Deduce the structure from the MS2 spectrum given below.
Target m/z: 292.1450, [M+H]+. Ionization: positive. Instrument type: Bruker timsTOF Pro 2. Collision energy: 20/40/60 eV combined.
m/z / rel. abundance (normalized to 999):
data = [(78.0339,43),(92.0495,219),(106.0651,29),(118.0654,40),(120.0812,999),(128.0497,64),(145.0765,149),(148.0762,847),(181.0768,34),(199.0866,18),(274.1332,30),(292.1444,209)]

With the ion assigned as [M+H]+, the free molecule has mass 292.1450 - 1.0073 = 291.1377.
Candidate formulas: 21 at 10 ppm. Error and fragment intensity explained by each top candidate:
C18H17N3O +1.9 ppm, 99%
C15H18FN3O2 -2.0 ppm, 97%
C8H15F2N9O +3.3 ppm, 100%
C16H22NO2P -3.8 ppm, 91%
C15H21N3OS -9.7 ppm, 97%
Coverage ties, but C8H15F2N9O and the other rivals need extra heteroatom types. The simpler C18H17N3O is right (+1.9 ppm; RDBE 12).
Here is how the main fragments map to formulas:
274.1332 C18H16N3+, loss of water (H2O)
181.0768 C12H9N2+, loss of C6H9NO
148.0762 C9H10NO+, loss of C9H8N2
145.0765 C9H9N2+, loss of C9H9NO
128.0497 C9H6N+, loss of C9H12N2O
120.0812 C8H10N+, loss of C10H8N2O
118.0654 C8H8N+, loss of C10H10N2O
92.0495 C6H6N+, loss of C12H12N2O
78.0339 C5H4N+, loss of C13H14N2O
What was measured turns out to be c1(NC(=O)CCCc2ccccn2)cnc2ccccc2c1, i.e. C18H17N3O.
